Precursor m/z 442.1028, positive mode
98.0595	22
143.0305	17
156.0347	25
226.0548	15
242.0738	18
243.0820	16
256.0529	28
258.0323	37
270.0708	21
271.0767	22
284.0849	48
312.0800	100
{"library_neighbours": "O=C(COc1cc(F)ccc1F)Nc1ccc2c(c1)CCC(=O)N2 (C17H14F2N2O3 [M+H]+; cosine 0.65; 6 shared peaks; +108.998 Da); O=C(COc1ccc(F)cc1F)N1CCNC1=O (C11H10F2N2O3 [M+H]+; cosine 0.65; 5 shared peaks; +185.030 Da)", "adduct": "[M+H]+", "candidate_formulas": "C14H13F2N9O6 (-0.4 ppm), C22H17F2N3O3S (-0.8 ppm), C14H25Cl2F3N3O3P (-1.7 ppm); 137 CHNOPSFCl formulas within 5 ppm", "formula": "C22H17F2N3O3S", "fragments": "312.0800 C16H14N3O2S+; 284.0849 C15H14N3OS+; 143.0305 C7H5F2O+", "smiles": "Cc1nc2scc(-c3cccc(NC(=O)COc4ccc(F)cc4F)c3)n2c(=O)c1C", "instrument": "Orbitrap ID-X", "collision_energy": "60% (normalized)"}
